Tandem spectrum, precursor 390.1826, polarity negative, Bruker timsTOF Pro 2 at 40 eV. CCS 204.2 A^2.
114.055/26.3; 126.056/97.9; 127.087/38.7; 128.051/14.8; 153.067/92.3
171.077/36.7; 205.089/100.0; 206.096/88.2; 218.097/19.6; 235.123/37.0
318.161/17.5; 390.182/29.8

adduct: [M-H]-
formula: C23H25N3O3
smiles: O=C(CN1CCCC1C(=O)O)NCC(c1ccccc1)c1c[nH]c2ccccc12
